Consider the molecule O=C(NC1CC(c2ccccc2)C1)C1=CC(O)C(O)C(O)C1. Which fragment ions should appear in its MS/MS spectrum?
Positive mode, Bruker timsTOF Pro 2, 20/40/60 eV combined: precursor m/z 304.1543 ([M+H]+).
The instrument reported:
+++ (>30%): 91.054 [C7H7+]	131.086 [C10H11+]
++ (5-30%): 115.055 [C9H7+]	116.062 [C9H8+]	129.070 [C10H9+]	139.040 [C7H7O3+]	286.145 [C17H20NO3+]	304.155 [C17H22NO4+]
CCS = 183.0
